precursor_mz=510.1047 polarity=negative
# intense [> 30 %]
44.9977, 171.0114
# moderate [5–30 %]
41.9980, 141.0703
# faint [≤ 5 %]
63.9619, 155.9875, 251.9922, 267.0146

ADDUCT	[M+HCOO]-
CANDIDATE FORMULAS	C25H23NO4S2 (-0.8 ppm), C14H23ClF3N5O5S (+1.0 ppm), C18H28NO7PS2 (+4.3 ppm); 171 CHNOPSFCl formulas within 5 ppm
FORMULA	C25H23NO4S2
FRAGMENTS	171.0114 C7H7O3S-, 141.0703 C11H9-, 41.9980 CNO-
SMILES	COc1ccc(S(=O)(=O)C(CNC(=O)Cc2cccc3ccccc23)c2cccs2)cc1
INSTRUMENT	Orbitrap ID-X
COLLISION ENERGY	60% (normalized)
